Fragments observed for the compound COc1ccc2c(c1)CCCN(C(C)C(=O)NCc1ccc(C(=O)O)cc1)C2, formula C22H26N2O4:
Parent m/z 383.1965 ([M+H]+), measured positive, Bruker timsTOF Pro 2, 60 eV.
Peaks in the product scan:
204.1390,3.6 [C13H18NO+]|161.0961,13.3 [C11H13O+]|146.0730,10.6 [C10H10O+]|145.0652,2.2 [C10H9O+]|135.0808,100.0 [C9H11O+]|135.0445,10.7 [C8H7O2+]|131.0857,3.3 [C10H11+]|131.0498,3.4 [C9H7O+]|129.0700,3.2 [C10H9+]|121.0650,3.7 [C8H9O+]|120.0573,2.7 [C8H8O+]|116.0623,2.3 [C9H8+]|115.0547,2.1 [C9H7+]|107.0496,11.9 [C7H7O+]|105.0704,21.9 [C8H9+]|103.0546,8.0 [C8H7+]|91.0547,18.6 [C7H7+]|79.0548,9.9 [C6H7+]|77.0391,8.3 [C6H5+]
Collision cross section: 196.0
